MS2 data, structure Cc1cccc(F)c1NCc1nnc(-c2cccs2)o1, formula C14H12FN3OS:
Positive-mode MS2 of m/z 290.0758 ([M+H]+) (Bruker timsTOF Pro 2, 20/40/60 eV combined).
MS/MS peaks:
91.055:18 109.011:3 109.045:2 110.007:4 110.991:15 117.058:7 118.065:4 138.072:100 153.012:18 165.012:3
